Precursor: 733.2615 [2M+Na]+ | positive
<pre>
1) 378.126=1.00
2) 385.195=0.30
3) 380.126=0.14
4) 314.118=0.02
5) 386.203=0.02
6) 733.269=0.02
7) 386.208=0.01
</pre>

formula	C19H21N3O2S
instrument	Bruker timsTOF Pro 2
collision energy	20 eV
ccs	274.9
